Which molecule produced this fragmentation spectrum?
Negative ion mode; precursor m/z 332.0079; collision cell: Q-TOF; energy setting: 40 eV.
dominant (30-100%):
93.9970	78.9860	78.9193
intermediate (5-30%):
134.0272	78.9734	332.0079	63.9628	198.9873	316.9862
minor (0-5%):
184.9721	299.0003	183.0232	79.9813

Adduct [M-H]- -> M = 332.0079 + 1.0073 = 333.0152 Da
The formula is C11H16BrN3O2S (+1.6 ppm, RDBE 5).
What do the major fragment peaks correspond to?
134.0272 C4H8NO2S-, loss of C7H7BrN2
93.9970 CH4NO2S-, loss of C10H11BrN2
78.9860 CH3O2S-, loss of C10H12BrN3
78.9734 HNO2S-, loss of C11H14BrN2
78.9193 Br-, loss of C11H15N3O2S; bromide
Substructures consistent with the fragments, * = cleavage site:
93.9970 *NS(C)(=O)=O
78.9860 *S(C)(=O)=O
78.9734 *NS(*)(=O)=O
Confirmed: Cc1nc(N2CCC(NS(C)(=O)=O)C2)ccc1Br (C11H16BrN3O2S).
